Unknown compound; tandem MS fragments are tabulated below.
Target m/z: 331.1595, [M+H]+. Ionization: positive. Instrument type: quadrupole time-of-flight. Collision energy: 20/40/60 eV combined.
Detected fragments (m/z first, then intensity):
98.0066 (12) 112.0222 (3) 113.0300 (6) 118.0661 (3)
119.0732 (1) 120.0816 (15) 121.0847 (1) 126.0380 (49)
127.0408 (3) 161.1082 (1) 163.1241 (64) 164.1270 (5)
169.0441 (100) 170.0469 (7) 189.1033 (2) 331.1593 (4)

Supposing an [M+H]+ ion, M works out to 331.1595 - 1.0073 = 330.1522 Da.
46 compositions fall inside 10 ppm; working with C17H22N4OS (+2.4 ppm; RDBE 9).
Key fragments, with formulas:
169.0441 C7H9N2OS+, loss of C10H14N2
163.1241 C10H15N2+, loss of C7H8N2OS
126.0380 C6H8NS+, loss of C11H15N3O
120.0816 C8H10N+, loss of C9H13N3OS
98.0066 C4H4NS+, loss of C13H19N3O
These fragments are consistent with 4-phenyl-N-[2-(1,3-thiazol-2-yl)propyl]piperazine-1-carboxamide, C17H22N4OS (CC(CNC(=O)N1CCN(c2ccccc2)CC1)c1nccs1).
